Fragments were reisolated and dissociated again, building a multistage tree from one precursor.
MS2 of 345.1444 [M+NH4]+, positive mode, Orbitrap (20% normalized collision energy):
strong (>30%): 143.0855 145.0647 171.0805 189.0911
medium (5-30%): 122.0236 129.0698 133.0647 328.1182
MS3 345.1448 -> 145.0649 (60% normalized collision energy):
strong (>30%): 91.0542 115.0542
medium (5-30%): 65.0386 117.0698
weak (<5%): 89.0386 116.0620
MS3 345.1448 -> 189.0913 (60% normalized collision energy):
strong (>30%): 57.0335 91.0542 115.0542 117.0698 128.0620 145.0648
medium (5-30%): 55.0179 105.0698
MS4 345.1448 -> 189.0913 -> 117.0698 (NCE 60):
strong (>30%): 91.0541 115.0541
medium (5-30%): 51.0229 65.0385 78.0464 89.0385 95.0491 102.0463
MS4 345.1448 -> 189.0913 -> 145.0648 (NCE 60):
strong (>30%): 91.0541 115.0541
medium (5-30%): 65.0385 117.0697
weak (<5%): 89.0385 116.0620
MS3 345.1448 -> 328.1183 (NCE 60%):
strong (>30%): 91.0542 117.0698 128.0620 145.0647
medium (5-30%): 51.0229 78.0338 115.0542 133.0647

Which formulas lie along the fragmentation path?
C18H21N2O5+ -(C8H12N2O4)-> C10H9O+
C18H21N2O5+ -(C6H8N2O3)-> C12H13O2+ -(C3H4O2)-> C9H9+
C18H21N2O5+ -(C6H8N2O3)-> C12H13O2+ -(C2H4O)-> C10H9O+
C18H21N2O5+ -(H3N)-> C18H18NO5+
Formula	C18H17NO5
Class	Benzene and substituted derivatives / Nitrobenzenes
Smiles	O=C1OC(COc2ccccc2[N+](=O)[O-])CC1Cc1ccccc1
Name	3BDO
